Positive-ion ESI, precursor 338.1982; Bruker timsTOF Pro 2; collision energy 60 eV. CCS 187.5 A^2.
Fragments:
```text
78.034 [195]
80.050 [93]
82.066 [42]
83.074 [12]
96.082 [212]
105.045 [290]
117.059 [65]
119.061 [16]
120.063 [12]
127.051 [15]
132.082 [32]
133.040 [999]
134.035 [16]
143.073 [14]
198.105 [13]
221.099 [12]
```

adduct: [M+H]+
neutral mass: 337.1903
formula: C19H23N5O
rdbe: 11
groups: amide, tertiary amine, nitrile, pyridine, pyrrolidine
name: 4-cyano-N,1-dimethyl-N-{[(2R,3S)-1-methyl-2-(pyridin-3-yl)pyrrolidin-3-yl]methyl}-1H-pyrrole-2-carboxamide
smiles: CN(CC1CCN(C)C1c1cccnc1)C(=O)c1cc(C#N)cn1C
